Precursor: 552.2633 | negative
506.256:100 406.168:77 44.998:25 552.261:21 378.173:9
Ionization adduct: [M+HCOO]-. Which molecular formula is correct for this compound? C27H41NO6S. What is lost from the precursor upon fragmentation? CH2O2 (formic acid from the adduct) to 506.256. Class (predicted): Epothilones and analogues. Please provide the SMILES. C1(O)CC(=O)OC(C(C)=Cc2csc(C)n2)CC2OC2(C)CCCC(C)C(O)C(C)C(=O)C1(C)C. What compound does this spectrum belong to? Epothilone B. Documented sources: Sorangium cellulosum, Myxococcus xanthus. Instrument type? Orbitrap ID-X. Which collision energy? NCE 15.
